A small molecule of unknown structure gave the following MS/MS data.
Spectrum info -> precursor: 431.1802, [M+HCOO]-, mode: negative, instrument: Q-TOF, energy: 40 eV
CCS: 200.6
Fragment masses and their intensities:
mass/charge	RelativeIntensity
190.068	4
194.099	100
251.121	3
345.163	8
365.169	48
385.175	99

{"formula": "C19H25F3N2O3", "smiles": "C1CC(O)(CNC(=O)c2cc(NC(=O)C(C)(C)C)ccc2F)CCC1(F)F", "name": "N-[(4,4-difluoro-1-hydroxycyclohexyl)methyl]-5-(2,2-dimethylpropanamido)-2-fluorobenzamide"}
